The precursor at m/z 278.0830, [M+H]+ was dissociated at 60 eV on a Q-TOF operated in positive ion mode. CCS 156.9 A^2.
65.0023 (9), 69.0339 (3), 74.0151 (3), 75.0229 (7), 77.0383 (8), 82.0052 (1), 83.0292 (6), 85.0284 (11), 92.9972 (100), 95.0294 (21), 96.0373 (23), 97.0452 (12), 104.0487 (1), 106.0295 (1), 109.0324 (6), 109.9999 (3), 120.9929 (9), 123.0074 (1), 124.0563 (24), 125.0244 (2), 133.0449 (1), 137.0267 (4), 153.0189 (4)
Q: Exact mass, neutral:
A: 277.0750
Q: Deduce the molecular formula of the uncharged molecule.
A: C14H12FNO4
Q: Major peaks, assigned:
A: 124.0563 C7H7FN+, 97.0452 C6H6F+, 96.0373 C6H5F+, 95.0294 C6H4F+, 92.9972 C5HO2+, 85.0284 C4H5O2+, 77.0383 C6H5+, 65.0023 C4HO+
Q: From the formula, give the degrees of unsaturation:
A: 9
Q: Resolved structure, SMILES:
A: COC(=O)c1coc(C(=O)N(C)c2ccc(F)cc2)c1
Q: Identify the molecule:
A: methyl 5-[(4-fluorophenyl)(methyl)carbamoyl]furan-3-carboxylate
